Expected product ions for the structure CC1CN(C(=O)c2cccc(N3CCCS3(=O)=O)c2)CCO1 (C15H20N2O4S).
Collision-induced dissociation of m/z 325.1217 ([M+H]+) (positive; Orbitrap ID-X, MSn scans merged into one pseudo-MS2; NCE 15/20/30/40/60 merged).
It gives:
intense	104.0493	224.0377	325.1216
moderate	51.0229	95.0491	96.0444	105.0697	117.0571
